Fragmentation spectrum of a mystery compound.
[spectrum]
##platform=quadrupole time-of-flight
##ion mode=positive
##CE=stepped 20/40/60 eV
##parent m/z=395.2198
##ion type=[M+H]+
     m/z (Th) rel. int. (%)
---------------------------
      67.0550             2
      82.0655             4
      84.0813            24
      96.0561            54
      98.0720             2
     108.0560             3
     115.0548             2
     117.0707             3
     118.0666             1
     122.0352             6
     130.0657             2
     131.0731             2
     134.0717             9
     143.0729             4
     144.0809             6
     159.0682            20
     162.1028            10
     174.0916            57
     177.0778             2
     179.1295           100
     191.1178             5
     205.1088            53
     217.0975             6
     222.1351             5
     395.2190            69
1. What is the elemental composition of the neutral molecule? C21H26N6O2
2. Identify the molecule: N-[2-(4-methoxy-1H-indol-3-yl)ethyl]-4-[(pyridazin-3-yl)amino]piperidine-1-carboxamide
3. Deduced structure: COc1cccc2[nH]cc(CCNC(=O)N3CCC(Nc4cccnn4)CC3)c12
